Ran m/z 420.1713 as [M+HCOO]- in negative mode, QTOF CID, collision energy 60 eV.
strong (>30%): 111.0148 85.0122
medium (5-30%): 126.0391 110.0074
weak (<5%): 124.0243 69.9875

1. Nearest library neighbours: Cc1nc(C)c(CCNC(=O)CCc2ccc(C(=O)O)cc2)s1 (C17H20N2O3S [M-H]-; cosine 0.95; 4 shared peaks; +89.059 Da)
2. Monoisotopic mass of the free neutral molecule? 375.1729
3. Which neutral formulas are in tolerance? C16H19F2N9 (-0.1 ppm), C18H25N5O2S (+0.5 ppm), C16H27FN3O4P (+2.1 ppm), C18H30FNO2S2 (+7.7 ppm); 71 CHNOPSFCl formulas within 10 ppm
4. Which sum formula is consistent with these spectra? C18H25N5O2S
5. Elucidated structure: Cc1nc(C)c(CC(=O)NCC2CC(=O)N(C)C2c2cnn(C)c2C)s1
